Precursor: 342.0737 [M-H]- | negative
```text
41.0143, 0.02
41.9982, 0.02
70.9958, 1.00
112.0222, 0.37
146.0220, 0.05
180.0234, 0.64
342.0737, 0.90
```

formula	C17H17N3OS2
fragments	112.0222 C5H6NS-
diagnostic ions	41.9982 = cyanate
smiles	Cc1ccc(-c2nc(NC(=O)c3sc(C)nc3C)sc2C)cc1
instrument	Orbitrap ID-X, MSn scans merged into one pseudo-MS2
collision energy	merged NCE 20/40/45/60
